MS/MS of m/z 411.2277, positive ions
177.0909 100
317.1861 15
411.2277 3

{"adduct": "[M+H]+", "neutral_mass": "410.2206", "formula": "C24H30N2O4", "smiles": "CCCCOc1ccc(C(=O)NCC2CCN(C(=O)Oc3ccccc3)CC2)cc1", "instrument": "Orbitrap ID-X", "collision_energy": "NCE 15%"}
